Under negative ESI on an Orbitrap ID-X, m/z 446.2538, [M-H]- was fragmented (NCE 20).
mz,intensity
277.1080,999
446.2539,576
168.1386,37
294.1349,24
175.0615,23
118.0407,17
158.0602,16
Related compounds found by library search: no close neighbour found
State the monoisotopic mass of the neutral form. 447.2634
Assigned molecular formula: C26H33N5O2
Proposed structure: N(C(=O)C1CCC(C(C)C)CC1)C(Cc1ccccc1)C(=O)NCc1nnc2ccccn12
